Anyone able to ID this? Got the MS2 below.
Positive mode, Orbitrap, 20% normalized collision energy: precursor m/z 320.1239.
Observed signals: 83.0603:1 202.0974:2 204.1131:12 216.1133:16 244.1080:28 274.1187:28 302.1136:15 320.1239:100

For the [M+H]+ case the neutral comes to 320.1239 - 1.0073 = 319.1166 Da.
Got 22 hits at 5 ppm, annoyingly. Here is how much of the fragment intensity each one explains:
C15H17N3O5 -0.6 ppm, 100%
C10H18ClN7O3 +2.1 ppm, 100%
C9H18N7O4P +2.6 ppm, 100%
Parsimony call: C15H17N3O5 (-0.6 ppm, RDBE 9) beats C10H18ClN7O3, which covers the fragments equally but needs more heteroatom kinds.
Reading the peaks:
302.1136 C15H16N3O4+, loss of water (H2O)
274.1187 C14H16N3O3+, loss of formic acid (or H2O + CO) (CH2O2)
244.1080 C13H14N3O2+, loss of C2H4O3
216.1133 C12H14N3O+, loss of C3H4O4
204.1131 C11H14N3O+, loss of C4H4O4
Which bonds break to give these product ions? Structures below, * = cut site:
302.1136 *C(=O)COCC(=O)Nc1c(C)n(C)n(-c2ccccc2)c1=O
274.1187 *COCC(=O)Nc1c(C)n(C)n(-c2ccccc2)c1=O
244.1080 *CC(=O)Nc1c(C)n(C)n(-c2ccccc2)c1=O
204.1131 *Nc1c(C)n(C)n(-c2ccccc2)c1=O
Hence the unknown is Cc1c(NC(=O)COCC(=O)O)c(=O)n(-c2ccccc2)n1C, corresponding to C15H17N3O5.
